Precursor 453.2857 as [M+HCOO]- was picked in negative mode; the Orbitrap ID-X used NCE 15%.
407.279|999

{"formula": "C24H40O5", "rdbe": "5", "class": "Steroids and steroid derivatives / Bile acids, alcohols and derivatives", "np_class": "Terpenoids; Steroids", "groups": "carboxylic acid; alcohol; steroid-type tetracycle", "smiles": "CC(CCC(=O)O)C1CCC2C3C(O)CC4CC(O)CCC4(C)C3CC(O)C12C", "name": "cholic acid", "reported_from": "Homo sapiens, Caenorhabditis elegans"}
